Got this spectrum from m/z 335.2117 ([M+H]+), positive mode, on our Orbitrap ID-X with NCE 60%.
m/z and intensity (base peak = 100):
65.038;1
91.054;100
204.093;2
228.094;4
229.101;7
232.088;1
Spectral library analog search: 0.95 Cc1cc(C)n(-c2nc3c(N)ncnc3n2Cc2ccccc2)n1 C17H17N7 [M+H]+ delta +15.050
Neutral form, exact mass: 334.2045
Formula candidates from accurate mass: C14H27F5N2O (+0.2 ppm), C22H26N2O (-0.3 ppm), C14H28ClFN6 (-1.1 ppm); 9 CHNOPSFCl formulas within 5 ppm
Which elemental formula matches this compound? C22H26N2O
What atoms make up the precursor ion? C22H27N2O+
Which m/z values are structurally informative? 91.054 = benzyl/tropylium
Compute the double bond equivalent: 11
Resolved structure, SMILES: CN(C)CCNCc1c(OCc2ccccc2)ccc2ccccc12
What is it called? N-{[2-(benzyloxy)-1-naphthyl]methyl}-N-[2-(dimethylamino)ethyl]amine
